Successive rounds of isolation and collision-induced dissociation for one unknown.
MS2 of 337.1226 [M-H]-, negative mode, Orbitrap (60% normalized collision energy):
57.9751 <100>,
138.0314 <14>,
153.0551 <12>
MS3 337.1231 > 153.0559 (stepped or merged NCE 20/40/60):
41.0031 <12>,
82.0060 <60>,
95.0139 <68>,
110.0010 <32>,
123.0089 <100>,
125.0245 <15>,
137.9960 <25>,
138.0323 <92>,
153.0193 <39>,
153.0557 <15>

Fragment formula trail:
C16H21N2O4S- -(C8H12N2OS)-> C8H9O3-
Provide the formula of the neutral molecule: C16H22N2O4S
What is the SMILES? C(=S)(NC(=O)c1cc(OC)c(OC)c(OC)c1)N1CCCCC1
